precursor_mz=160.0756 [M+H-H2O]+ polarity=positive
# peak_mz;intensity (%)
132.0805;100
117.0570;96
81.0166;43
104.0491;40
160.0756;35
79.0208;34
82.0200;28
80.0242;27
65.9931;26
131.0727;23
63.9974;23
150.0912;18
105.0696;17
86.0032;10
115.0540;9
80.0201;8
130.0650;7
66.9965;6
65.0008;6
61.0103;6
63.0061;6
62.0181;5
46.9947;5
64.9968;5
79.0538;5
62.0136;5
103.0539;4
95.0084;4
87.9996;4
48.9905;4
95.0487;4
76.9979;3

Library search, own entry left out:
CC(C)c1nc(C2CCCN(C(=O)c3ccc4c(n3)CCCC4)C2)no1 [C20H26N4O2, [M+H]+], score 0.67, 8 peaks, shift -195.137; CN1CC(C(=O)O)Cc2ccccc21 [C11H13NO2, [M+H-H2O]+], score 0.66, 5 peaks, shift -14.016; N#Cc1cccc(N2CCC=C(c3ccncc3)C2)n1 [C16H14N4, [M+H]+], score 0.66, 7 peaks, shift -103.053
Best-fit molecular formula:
C10H11NO2
MS2 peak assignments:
132.0805 C9H10N+; 131.0727 C9H9N+; 117.0570 C8H7N+; 105.0696 C8H9+; 104.0491 C7H6N+
Give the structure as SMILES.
O=C(O)c1ccc2c(c1)CCCN2
MS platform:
Orbitrap ID-X
Which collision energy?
NCE 45
